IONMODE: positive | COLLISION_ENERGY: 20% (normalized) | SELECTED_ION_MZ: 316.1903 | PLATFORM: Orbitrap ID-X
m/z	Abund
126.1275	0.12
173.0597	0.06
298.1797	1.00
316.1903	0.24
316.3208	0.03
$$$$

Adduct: [M+H]+
Candidate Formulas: C19H25NO3 (-1.3 ppm), C12H22FN7O2 (+3.6 ppm), C16H26FNO4 (-5.0 ppm); 12 CHNOPSFCl formulas within 5 ppm
Formula: C19H25NO3
Neutral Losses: H2O (water) to 298.1797
Class: Phenylpropanoids and polyketides > Phenylpropanoic acids
Groups: carboxylic acid; amide; benzene ring; pyrrolidine
Smiles: O=C(O)C(CC(=O)N1CC2CCCCC2C1)Cc1ccccc1
Name: Mitiglinide
